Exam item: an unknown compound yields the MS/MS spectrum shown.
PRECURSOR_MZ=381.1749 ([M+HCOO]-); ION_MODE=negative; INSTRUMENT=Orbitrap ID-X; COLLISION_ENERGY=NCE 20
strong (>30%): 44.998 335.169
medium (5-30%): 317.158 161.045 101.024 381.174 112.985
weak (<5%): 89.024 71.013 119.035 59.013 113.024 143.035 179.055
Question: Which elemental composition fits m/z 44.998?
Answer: CHO2-
Question: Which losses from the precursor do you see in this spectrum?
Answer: CH2O2 (formic acid from the adduct) to 335.169
Question: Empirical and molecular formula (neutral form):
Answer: C15H28O8
Question: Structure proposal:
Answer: C=CC(CO)C(CCO)CCOC1OC(CO)C(O)C(O)C1O
